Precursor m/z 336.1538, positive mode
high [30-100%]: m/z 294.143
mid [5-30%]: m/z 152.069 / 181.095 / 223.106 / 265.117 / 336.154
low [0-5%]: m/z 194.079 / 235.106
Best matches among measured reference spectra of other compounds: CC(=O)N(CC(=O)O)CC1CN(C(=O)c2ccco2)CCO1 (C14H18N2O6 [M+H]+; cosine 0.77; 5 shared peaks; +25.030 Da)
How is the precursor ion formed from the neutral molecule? [M+H]+
What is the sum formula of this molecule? C14H20F3N3O3
Which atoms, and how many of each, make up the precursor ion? C14H21F3N3O3+
Major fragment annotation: 294.143 C12H19F3N3O2+, 265.117 C11H16F3N2O2+, 223.106 C9H14F3N2O+, 194.079 C8H11F3NO+, 181.095 C7H12F3N2+, 152.069 C6H9F3N+
Neutral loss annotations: C2H2O (ketene) to 294.143
Which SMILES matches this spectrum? CC(=O)N1CC(C(=O)NC2CCC(C(F)(F)F)N(C(C)=O)C2)C1
Which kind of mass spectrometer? Bruker timsTOF Pro 2
Energy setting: 20 eV
CCS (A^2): 167.7
